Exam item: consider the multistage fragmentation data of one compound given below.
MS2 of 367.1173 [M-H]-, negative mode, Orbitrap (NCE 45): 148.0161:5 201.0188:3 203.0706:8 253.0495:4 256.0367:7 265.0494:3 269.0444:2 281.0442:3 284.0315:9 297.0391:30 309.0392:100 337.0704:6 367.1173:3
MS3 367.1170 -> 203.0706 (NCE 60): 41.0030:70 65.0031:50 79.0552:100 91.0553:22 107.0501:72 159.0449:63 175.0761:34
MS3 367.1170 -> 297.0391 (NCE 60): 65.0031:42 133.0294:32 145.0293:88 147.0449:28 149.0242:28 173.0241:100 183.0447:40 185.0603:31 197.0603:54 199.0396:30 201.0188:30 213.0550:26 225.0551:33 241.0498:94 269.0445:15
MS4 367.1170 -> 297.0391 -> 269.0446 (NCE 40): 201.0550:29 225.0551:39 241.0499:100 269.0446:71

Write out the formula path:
C21H19O6- -(C5H10)-> C16H9O6- -(CO)-> C15H9O5-
Question: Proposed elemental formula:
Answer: C21H20O6
Question: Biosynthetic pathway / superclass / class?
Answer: Shikimates and Phenylpropanoids; Coumarins; Simple coumarins
Question: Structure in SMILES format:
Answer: COc1c(CC=C(C)C)c(O)cc2oc(=O)c(-c3ccc(O)cc3O)cc12
Question: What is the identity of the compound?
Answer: Glycycoumarin
Question: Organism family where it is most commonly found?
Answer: Fabaceae
